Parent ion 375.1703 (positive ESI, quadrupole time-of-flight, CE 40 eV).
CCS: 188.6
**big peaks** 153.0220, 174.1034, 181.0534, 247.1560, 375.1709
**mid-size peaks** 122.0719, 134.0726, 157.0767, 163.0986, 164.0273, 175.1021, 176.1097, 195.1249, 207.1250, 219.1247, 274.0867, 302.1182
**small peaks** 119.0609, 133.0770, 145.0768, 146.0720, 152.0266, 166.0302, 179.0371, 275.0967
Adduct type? [M+H]+. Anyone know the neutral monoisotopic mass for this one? 374.1622. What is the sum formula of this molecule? C18H23ClN6O. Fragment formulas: 247.1560 C13H19N4O+; 181.0534 C9H10ClN2+; 174.1034 C10H12N3+. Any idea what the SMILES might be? Cc1nc(C(=O)N(C)C)nc(N2CCC(Nc3ccc(Cl)cn3)C2)c1C.
